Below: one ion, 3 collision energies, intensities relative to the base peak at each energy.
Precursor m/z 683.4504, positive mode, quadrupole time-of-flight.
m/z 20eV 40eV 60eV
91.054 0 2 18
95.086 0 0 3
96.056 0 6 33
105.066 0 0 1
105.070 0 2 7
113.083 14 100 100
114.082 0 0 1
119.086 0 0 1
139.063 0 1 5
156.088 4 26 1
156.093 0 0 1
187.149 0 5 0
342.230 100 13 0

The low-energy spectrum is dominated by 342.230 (C19H28N5O+), the high-energy spectrum by 113.083 (C4H9N4+).
- Ion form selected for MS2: [2M+H]+
- Which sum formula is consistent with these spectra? C19H27N5O
- Tentative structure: Cn1cnc(CNC(=O)NC(CC2CCCCC2)c2ccccc2)n1
